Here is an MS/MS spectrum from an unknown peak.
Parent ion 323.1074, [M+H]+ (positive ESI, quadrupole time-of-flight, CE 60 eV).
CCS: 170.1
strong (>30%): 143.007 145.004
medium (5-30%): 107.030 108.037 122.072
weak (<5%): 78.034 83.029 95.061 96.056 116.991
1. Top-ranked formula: C15H16ClFN4O
2. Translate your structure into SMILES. CN(Cc1cc(Cl)ccc1F)C(=O)C1CCc2nncn2C1
